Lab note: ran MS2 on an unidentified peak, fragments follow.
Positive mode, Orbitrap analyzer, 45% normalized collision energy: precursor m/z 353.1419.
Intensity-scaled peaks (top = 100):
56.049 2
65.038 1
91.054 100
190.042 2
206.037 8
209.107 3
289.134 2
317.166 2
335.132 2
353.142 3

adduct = [M+H]+
formula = C21H21ClN2O
smiles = OC1(c2cc3ccccc3nc2Cl)CCN(Cc2ccccc2)CC1
